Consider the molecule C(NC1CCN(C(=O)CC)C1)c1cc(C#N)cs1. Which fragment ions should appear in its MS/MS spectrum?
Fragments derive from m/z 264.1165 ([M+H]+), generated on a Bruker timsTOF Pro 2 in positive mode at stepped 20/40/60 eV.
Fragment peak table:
dominant, > 30 % at m/z 122.0064 [C6H4NS+].
intermediate, 5–30 % at m/z 94.9956 [C5H3S+] 208.0909 [C10H14N3S+] 264.1172 [C13H18N3OS+].
minor, ≤ 5 % at m/z 78.0345 [C5H4N+] 85.0767 [C4H9N2+].
Collision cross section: 156.5
